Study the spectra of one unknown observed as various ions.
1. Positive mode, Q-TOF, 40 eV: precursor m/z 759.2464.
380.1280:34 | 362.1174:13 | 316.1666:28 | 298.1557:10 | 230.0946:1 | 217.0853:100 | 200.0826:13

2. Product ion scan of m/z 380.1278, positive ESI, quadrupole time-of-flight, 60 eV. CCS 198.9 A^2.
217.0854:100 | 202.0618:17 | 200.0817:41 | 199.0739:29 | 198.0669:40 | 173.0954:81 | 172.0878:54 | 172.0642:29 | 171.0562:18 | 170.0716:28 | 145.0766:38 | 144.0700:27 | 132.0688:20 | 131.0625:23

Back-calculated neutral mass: 379.1196 from 759.2464 as [2M+H]+; 379.1205 from 380.1278 as [M+H]+.
Neutral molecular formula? C17H21N3O5S
Interpreted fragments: from the [M+H]+ precursor, 200.0817 C11H10N3O+; 198.0669 C11H8N3O+; 172.0878 C10H10N3+; 170.0716 C10H8N3+; 145.0766 C9H9N2+
Can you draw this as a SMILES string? Cn1cc(C(=O)O)c(-c2ccc(NS(=O)(=O)CC3CCCCO3)cc2)n1
